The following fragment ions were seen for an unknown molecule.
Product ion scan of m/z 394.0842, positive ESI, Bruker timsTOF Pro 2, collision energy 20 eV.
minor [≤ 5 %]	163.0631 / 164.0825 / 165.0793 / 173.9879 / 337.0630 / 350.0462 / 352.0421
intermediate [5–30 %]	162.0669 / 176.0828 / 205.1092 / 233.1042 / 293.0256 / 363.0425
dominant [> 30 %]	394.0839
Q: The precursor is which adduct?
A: [M+H]+
Q: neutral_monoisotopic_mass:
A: 393.0759
Q: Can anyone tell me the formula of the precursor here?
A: C17H18Cl2N5O2+
Q: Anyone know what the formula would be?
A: C17H17Cl2N5O2
Q: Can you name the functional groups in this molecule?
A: amide; aniline nitrogen; benzene ring; pyrimidine; aryl chloride
Q: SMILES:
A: CCCN(CC(=O)Nc1ccc(Cl)cc1Cl)c1ncnc2onc(C)c12
